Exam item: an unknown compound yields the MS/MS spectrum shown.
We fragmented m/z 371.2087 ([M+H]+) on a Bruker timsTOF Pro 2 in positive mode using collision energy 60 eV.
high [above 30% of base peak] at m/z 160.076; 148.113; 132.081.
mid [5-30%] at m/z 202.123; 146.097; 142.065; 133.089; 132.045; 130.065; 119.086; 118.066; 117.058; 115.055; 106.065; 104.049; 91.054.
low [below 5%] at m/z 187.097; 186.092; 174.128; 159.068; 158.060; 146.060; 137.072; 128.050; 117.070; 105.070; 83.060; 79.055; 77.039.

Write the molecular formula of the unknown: C20H26N4O3. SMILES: CC(=O)NC(C)(C)c1noc(C2CC(=O)N(c3cccc(C(C)C)c3)C2)n1.
